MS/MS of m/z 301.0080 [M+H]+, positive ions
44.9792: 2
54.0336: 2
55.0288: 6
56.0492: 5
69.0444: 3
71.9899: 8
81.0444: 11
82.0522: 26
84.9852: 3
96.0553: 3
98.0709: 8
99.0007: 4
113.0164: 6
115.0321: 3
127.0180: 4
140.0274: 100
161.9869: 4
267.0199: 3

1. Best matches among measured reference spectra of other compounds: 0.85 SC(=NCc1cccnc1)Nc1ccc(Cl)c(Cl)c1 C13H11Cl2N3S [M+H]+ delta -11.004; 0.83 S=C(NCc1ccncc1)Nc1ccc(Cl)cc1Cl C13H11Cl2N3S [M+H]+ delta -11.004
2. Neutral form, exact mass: 300.0003
3. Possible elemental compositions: C7H13N2O5PS2 (+1.2 ppm), C11H10Cl2N4S (+1.3 ppm), C9H12Cl2FN2O2P (+3.3 ppm), C12H10FO4PS (-4.7 ppm); 36 CHNOPSFCl formulas within 5 ppm
4. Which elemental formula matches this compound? C11H10Cl2N4S
5. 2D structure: Cc1cc2n(n1)SC(Nc1cc(Cl)ccc1Cl)N2
6. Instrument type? Orbitrap ID-X
7. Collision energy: NCE 60
